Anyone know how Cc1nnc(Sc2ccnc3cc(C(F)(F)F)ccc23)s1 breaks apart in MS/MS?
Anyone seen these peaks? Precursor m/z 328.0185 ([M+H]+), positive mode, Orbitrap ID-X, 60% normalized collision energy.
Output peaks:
57.9746, 0.03 / 99.0012, 0.04 / 142.0527, 0.24 / 154.0652, 0.08 / 160.0370, 0.03 / 170.0215, 0.13 / 184.0371, 0.04 / 185.0449, 0.07 / 191.0417, 0.94 / 202.0477, 0.03 / 209.0525, 0.02 / 211.0479, 1.00 / 224.0683, 0.03 / 229.0170, 0.14 / 252.0744, 0.09
